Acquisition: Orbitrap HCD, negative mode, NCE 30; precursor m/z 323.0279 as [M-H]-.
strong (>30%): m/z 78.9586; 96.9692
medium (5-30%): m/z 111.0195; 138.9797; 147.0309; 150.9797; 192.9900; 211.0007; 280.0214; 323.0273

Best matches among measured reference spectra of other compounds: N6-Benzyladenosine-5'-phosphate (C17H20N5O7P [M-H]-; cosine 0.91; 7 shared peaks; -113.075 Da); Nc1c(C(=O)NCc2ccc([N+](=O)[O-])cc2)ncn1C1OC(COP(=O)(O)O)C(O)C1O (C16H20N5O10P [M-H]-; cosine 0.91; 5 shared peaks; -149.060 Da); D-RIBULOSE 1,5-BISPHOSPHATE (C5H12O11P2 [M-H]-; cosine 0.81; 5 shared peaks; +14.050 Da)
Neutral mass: 324.0359
Candidate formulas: C10H11F6O3P (+0.5 ppm), C9H13N2O9P (-2.1 ppm), C6H18Cl2N6OS2 (-2.7 ppm); 57 CHNOPSFCl formulas within 5 ppm
State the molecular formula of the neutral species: C9H13N2O9P
Assign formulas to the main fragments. 280.0214 C8H11NO8P-, 211.0007 C5H8O7P-, 192.9900 C5H6O6P-, 150.9797 C3H4O5P-, 138.9797 C2H4O5P-, 111.0195 C4H3N2O2-, 96.9692 H2O4P-, 78.9586 O3P-
Structurally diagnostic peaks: 96.9692 = dihydrogen phosphate, 78.9586 = metaphosphate
Class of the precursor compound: Pyrimidine nucleotides / Pyrimidine ribonucleotides
Proposed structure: O=c1ccn(C2OC(COP(=O)(O)O)C(O)C2O)c(=O)[nH]1
Can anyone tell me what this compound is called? Uridine 5'-monophosphate
Organisms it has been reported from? Homo sapiens, Caenorhabditis elegans, among others
